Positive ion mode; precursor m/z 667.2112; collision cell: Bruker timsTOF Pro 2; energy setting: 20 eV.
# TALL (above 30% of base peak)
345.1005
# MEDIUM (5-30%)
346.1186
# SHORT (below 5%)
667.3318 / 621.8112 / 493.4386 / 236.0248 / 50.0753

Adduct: [2M+Na]+
Formula: C14H18N4O3S
